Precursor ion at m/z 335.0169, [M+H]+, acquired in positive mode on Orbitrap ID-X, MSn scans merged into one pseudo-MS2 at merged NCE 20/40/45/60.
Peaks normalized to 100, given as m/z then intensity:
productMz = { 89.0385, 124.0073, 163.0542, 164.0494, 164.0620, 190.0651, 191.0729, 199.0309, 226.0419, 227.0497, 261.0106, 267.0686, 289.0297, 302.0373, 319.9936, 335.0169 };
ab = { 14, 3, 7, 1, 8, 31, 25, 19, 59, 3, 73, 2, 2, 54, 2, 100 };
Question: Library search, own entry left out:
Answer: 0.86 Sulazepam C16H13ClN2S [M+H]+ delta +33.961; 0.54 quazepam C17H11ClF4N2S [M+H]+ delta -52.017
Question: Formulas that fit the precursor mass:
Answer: C16H12Cl2N2S (-0.6 ppm), C19H7FO3S (-1.1 ppm), C11H9ClF2N4O2S (-2.0 ppm); 56 CHNOPSFCl formulas within 5 ppm
Question: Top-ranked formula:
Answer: C16H12Cl2N2S
Question: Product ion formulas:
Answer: 261.0106 C14H9Cl2N+; 226.0419 C14H9ClN+; 191.0729 C14H9N+; 190.0651 C14H8N+; 89.0385 C7H5+
Question: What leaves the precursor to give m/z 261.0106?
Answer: C2H4NS
Question: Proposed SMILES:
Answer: CN1C(=S)CN=C(c2ccccc2Cl)c2cc(Cl)ccc21
